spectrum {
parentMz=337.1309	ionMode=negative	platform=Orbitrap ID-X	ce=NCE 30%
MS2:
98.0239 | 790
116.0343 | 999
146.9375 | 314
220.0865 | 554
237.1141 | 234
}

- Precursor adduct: [M-H]-
- What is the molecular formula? C18H18N4O3
- Degrees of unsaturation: 12
- Which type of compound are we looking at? Organoheterocyclic compounds > Imidazopyridines
- Which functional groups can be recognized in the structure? carboxylic acid; amide; benzene ring; indole; imidazole
- Resolved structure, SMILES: O=C(O)CCC(=O)N1CCc2[nH]cnc2C1c1cccc2[nH]ccc12
